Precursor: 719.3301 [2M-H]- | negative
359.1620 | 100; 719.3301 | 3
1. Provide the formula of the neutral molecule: C19H24N2O5
2. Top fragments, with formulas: 359.1620 C19H23N2O5-
3. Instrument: Bruker timsTOF Pro 2
4. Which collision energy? 20 eV
5. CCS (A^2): 275.5
